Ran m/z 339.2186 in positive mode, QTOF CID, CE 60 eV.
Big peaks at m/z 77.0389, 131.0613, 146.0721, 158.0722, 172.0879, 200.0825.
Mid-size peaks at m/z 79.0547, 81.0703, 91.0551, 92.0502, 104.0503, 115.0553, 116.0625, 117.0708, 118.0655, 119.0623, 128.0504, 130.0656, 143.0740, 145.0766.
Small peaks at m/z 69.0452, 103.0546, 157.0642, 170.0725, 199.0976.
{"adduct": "[M+H]+", "formula": "C20H26N4O", "smiles": "O=C(CCc1nncn1-c1ccccc1)NC1CC1C1CCCCC1"}
